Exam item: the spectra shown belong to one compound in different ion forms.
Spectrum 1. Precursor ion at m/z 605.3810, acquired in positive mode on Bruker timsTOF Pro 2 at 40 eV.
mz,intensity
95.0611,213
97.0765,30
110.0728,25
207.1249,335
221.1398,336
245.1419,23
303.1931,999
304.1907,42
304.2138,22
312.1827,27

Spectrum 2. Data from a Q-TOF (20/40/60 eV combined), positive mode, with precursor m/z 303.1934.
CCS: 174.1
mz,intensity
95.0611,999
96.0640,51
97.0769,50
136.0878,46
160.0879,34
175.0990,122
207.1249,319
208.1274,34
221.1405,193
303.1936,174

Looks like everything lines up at 302.1869 from 605.3810 as [2M+H]+; 302.1861 from 303.1934 as [M+H]+ neutral.
formula: C15H22N6O
fragments: from the [2M+H]+ precursor, 303.1931 C15H23N6O+; 221.1398 C11H17N4O+; 207.1249 C10H15N4O+; 95.0611 C5H7N2+
name: 3-cyclopropyl-5-[(2S,4R)-4-methoxy-1-[(1-methyl-1H-imidazol-5-yl)methyl]pyrrolidin-2-yl]-1H-1,2,4-triazole
smiles: COC1CC(c2nc(C3CC3)n[nH]2)N(Cc2cncn2C)C1
